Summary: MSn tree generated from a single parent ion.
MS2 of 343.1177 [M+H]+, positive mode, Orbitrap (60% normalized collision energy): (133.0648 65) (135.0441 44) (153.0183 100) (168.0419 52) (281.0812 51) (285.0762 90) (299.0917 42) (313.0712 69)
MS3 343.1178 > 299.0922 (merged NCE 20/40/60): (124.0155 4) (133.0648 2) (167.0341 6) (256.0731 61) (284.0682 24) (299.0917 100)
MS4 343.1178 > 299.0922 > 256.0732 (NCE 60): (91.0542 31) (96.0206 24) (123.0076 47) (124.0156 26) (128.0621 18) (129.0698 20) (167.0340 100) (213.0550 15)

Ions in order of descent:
C19H19O6+ -(C2H4O)-> C17H15O5+ -(C2H3O)-> C15H12O4+
1. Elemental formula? C19H18O6
2. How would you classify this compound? Flavonoids / O-methylated flavonoids
3. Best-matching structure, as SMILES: COc1ccc(-c2cc(=O)c3c(OC)c(OC)c(OC)cc3o2)cc1
4. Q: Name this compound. Scutellarein tetramethyl ether
5. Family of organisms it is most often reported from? Lamiaceae
